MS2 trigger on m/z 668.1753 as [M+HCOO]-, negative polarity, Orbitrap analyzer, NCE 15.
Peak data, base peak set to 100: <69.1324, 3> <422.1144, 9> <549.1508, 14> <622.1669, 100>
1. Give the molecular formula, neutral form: C29H27F2N7O5S
2. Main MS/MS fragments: 622.1669 C29H26F2N7O5S-
3. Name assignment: Relugolix
4. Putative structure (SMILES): c1cc(F)c(Cn2c(=O)n(-c3ccc(OC)nn3)c(=O)c3c(CN(C)C)c(-c4ccc(NC(=O)NOC)cc4)sc32)c(F)c1
